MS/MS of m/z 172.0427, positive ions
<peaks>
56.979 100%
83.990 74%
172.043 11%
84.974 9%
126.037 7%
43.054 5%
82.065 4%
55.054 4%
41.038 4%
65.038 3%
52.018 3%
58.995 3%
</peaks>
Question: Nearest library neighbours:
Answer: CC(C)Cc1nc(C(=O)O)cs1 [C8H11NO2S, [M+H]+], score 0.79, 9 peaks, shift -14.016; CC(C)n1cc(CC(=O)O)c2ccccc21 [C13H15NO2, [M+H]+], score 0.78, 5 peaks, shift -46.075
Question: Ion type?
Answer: [M+H]+
Question: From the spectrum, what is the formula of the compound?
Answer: C7H9NO2S
Question: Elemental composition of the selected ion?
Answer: C7H10NO2S+
Question: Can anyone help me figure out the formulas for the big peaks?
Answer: 126.037 C6H8NS+; 83.990 C3H2NS+; 43.054 C3H7+
Question: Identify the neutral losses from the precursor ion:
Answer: CH2O2 (formic acid (or H2O + CO)) to 126.037
Question: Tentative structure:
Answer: CC(C)c1nc(C(=O)O)cs1
Question: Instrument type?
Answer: Orbitrap ID-X
Question: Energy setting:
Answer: NCE 60
